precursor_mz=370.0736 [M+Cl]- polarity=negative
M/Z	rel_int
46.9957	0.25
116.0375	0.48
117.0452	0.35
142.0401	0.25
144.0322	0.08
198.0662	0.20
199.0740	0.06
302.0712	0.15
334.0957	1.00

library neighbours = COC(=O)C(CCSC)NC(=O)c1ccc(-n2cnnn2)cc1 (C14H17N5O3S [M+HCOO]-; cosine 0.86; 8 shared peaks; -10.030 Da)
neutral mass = 335.1052
candidate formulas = C8H20Cl2FN7O2 (+0.7 ppm), C9H24Cl2N5O2P (-0.8 ppm), C15H18N3O4P (+2.1 ppm), C12H19F2N5S2 (-2.4 ppm), C14H17N5O3S (-3.0 ppm); 35 CHNOPSFCl formulas within 5 ppm
formula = C14H17N5O3S
neutral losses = ClH (hydrogen chloride) to 334.0957
smiles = COC(=O)C(CCSC)NC(=O)c1cccc(-n2cnnn2)c1
instrument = Orbitrap ID-X, MSn scans merged into one pseudo-MS2
collision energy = stepped or merged NCE 15/20/40/60
